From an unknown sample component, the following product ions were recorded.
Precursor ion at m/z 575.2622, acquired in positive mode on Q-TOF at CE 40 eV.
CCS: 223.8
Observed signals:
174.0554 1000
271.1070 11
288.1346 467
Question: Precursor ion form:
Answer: [2M+H]+
Question: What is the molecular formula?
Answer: C15H17N3O3
Question: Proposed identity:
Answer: 1-(2-oxo-1,2,3,4-tetrahydroquinoline-6-carbonyl)pyrrolidine-3-carboxamide
Question: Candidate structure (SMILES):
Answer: NC(=O)C1CCN(C(=O)c2ccc3c(c2)CCC(=O)N3)C1
